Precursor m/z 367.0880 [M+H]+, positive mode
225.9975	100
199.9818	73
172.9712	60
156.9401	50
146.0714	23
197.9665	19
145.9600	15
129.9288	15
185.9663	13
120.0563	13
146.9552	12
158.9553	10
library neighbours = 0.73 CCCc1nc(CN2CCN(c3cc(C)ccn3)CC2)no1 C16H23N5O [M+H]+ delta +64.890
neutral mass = 366.0804
formula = C14H19BrN6O
smiles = CCc1noc(C(C)N2CCN(c3ncncc3Br)CC2)n1
instrument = Bruker timsTOF Pro 2
collision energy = 60 eV
ccs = 180.7
